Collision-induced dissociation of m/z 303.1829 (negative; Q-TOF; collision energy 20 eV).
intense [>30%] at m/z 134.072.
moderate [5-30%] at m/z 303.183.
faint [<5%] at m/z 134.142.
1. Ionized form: [M-H]-
2. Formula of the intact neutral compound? C16H24N4O2
3. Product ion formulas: 134.072 C7H8N3-
4. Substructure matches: urea, pyrimidine
5. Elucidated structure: C1(C)(C)CC(NC(=O)Nc2cnc(C3CC3)nc2)C(C)(C)O1
